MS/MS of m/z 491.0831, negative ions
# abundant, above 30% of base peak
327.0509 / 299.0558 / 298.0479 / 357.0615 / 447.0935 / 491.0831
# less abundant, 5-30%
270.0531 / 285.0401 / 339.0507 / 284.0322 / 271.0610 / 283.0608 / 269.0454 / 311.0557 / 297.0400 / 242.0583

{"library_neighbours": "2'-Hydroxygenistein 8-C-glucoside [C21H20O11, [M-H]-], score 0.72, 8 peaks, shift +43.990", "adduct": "[M-H]-", "formula": "C22H20O13", "class": "Benzenoids > Anthracenes", "smiles": "Cc1c(C(=O)O)c(O)cc2c1C(=O)c1c(O)c(C3OC(CO)C(O)C(O)C3O)c(O)c(O)c1C2=O", "name": "Carminic acid", "instrument": "Orbitrap ID-X, MSn scans merged into one pseudo-MS2", "collision_energy": "merged NCE 20/30/40/45/60"}
